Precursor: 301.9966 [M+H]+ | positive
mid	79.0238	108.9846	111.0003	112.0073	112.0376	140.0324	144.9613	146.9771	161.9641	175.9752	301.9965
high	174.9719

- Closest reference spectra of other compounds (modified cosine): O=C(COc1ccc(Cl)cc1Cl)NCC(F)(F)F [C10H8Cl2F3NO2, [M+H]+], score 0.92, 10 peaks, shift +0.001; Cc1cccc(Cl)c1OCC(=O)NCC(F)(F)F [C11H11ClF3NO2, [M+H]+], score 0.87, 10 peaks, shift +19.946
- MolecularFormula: C10H8Cl2F3NO2
- For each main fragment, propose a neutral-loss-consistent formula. 140.0324 C4H5F3NO+, 112.0376 C3H5F3N+, 79.0238 C2H3F2N+
- Molecular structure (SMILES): O=C(COc1cc(Cl)ccc1Cl)NCC(F)(F)F
- MS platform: Bruker timsTOF Pro 2
- Collision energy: stepped 20/40/60 eV
- CCS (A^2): 161.1
